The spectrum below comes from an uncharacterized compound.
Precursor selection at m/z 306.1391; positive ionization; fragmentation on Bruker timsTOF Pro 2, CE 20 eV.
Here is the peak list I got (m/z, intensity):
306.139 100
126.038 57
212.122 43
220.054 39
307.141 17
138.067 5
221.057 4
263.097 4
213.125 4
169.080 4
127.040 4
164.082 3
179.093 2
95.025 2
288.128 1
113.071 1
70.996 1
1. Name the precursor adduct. [M+H]+
2. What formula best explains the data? C14H19N5OS
3. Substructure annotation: amide; tertiary amine; piperazine; pyrazole; thiazole
4. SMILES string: CCc1nc(CN2CCN(C(=O)c3cn[nH]c3)CC2)cs1
